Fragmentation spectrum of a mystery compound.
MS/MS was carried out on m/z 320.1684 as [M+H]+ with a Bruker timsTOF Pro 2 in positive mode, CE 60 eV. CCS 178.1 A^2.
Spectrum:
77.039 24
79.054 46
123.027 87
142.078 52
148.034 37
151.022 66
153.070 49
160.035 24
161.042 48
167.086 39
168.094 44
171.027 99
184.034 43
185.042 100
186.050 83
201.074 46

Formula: C18H25NO2S
Groups: amide; alcohol; thioether; benzene ring; piperidine
Name: 1-[2-(cyclopentylsulfanyl)-5-methylbenzoyl]piperidin-4-ol
Smiles: c1cc(C)cc(C(=O)N2CCC(O)CC2)c1SC1CCCC1
